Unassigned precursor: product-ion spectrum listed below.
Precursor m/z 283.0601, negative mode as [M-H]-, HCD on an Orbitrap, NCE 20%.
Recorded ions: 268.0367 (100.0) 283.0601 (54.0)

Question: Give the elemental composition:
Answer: C16H12O5
Question: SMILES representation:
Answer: COc1c(O)cc(O)c2c(=O)cc(-c3ccccc3)oc12
Question: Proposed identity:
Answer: Wogonin
Question: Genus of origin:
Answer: Scutellaria
